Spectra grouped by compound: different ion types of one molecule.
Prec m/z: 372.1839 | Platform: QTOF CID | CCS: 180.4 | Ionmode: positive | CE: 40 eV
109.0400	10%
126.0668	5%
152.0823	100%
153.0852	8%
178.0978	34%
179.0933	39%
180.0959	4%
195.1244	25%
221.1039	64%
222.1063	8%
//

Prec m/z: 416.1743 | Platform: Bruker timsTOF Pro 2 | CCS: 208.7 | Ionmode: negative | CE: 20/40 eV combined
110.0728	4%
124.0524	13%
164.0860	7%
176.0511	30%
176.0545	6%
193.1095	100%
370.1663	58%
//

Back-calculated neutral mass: 371.1766 from 372.1839 as [M+H]+, 371.1761 from 416.1743 as [M+HCOO]-.
Q: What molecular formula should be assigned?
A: C19H22FN5O2
Q: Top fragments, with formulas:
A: from the [M+HCOO]- precursor, 370.1663 C19H21FN5O2-; 193.1095 C9H13N4O-; 110.0728 C5H8N3-
Q: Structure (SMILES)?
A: COc1ccnc(N2CCN(C(=O)NC3CC3c3cccc(F)c3)CC2)n1
